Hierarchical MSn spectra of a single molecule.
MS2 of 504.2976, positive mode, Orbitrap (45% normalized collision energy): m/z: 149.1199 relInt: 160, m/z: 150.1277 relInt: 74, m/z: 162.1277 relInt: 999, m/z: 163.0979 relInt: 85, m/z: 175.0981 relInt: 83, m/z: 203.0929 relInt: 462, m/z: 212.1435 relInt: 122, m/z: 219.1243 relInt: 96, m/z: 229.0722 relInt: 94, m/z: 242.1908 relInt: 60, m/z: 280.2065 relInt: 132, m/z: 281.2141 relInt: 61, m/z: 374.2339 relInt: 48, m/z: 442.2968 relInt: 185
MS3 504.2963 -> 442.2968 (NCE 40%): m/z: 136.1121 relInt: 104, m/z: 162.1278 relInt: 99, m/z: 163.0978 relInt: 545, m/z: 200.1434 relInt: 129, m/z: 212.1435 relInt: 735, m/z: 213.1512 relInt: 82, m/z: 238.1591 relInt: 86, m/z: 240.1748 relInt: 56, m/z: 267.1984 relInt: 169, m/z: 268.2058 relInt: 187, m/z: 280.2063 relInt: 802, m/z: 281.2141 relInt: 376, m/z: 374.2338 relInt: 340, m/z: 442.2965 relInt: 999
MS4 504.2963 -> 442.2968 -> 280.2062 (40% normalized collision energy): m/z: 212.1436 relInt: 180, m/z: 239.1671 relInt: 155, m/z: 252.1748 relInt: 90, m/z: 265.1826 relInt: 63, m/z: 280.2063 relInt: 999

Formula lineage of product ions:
C29H38N5O3+ -(CH2O3)-> C28H36N5+ -(C8H10N4)-> C20H26N+
Ion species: [M+H]+. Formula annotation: C29H37N5O3. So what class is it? Organoheterocyclic compounds / Triazolopyrimidines. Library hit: Filibuvir. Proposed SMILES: CCc1cc(CCC2(C3CCCC3)CC(O)=C(Cc3nc4nc(C)cc(C)n4n3)C(=O)O2)cc(CC)n1.
